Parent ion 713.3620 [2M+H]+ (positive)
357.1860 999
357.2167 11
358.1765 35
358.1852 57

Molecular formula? C17H28N2O4S. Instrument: Bruker timsTOF Pro 2. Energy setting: 20 eV. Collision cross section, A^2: 271.9.
